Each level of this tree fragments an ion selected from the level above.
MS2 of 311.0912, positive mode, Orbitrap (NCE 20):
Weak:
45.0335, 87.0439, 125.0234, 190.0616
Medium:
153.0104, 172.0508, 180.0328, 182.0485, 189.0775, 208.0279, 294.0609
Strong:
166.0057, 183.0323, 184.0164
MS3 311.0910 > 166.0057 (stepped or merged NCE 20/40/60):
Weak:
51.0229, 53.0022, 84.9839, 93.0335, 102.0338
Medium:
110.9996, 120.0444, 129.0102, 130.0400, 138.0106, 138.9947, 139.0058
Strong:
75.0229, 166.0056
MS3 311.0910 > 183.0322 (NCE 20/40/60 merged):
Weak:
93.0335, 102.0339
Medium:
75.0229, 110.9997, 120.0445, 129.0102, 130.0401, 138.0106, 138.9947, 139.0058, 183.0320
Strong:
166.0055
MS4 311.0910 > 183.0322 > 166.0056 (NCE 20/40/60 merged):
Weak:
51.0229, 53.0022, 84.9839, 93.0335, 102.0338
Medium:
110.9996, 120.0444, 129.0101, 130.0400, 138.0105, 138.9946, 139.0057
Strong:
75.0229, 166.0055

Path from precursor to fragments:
C13H16ClN4O3+ -(C5H11N3O2)-> C8H5ClNO+
C13H16ClN4O3+ -(C5H8N2O2)-> C8H8ClN2O+ -(H3N)-> C8H5ClNO+
Precursor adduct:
[M+H]+
Formula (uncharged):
C13H15ClN4O3
Structure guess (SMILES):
COCCc1nc(CNc2ccc(Cl)cc2C(N)=O)no1
